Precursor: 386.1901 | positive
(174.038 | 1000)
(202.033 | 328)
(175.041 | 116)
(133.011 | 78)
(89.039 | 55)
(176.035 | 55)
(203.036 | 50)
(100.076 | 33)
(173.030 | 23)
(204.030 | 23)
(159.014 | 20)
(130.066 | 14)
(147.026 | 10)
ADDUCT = [M+H]+
FORMULA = C21H27N3O2S
DIAGNOSTIC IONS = 100.076 = methylene-morpholinium
SMILES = C1CN(CC2CCCN(C(=O)c3cccc(-c4csc(C)n4)c3)C2)CCO1
INSTRUMENT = Bruker timsTOF Pro 2
COLLISION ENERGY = 60 eV
CCS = 195.4
